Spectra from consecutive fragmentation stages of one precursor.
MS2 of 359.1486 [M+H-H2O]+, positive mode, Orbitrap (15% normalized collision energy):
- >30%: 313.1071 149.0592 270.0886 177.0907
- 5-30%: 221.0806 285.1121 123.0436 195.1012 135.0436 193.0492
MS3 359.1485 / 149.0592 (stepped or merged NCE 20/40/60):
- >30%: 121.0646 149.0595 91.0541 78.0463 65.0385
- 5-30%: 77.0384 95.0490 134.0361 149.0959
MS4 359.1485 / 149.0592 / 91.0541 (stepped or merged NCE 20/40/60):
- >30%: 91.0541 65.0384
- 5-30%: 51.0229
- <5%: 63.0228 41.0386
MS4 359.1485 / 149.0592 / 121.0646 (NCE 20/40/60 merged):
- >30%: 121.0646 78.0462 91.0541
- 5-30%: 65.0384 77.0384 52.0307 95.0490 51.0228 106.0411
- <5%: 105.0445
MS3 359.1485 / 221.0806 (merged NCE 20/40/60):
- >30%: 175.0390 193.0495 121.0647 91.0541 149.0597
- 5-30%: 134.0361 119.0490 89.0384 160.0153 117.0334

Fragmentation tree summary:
C20H23O6+, minus C11H14O4 gives C9H9O2+, minus C2H2O2 gives C7H7+
C20H23O6+, minus C11H14O4 gives C9H9O2+, minus CO gives C8H9O+
C20H23O6+, minus C8H10O2 gives C12H13O4+
Question: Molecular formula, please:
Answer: C20H24O7
Question: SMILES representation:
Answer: CCOC(=O)C(Oc1ccccc1OC)C(O)c1ccc(OC)c(OC)c1
